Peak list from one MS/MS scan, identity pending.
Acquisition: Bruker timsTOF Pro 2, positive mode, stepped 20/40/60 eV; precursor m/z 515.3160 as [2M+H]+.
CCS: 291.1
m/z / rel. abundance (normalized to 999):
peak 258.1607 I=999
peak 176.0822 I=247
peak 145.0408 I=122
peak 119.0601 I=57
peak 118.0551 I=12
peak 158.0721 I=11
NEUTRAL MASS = 257.1528
PRECURSOR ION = C30H39N6O2+
FRAGMENTS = 258.1607 C15H20N3O+, 176.0822 C9H10N3O+, 145.0408 C8H5N2O+, 119.0601 C7H7N2+
FORMULA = C15H19N3O
SMILES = CC(N(C)C(=O)c1ccc2[nH]cnc2c1)C1(C)CC1
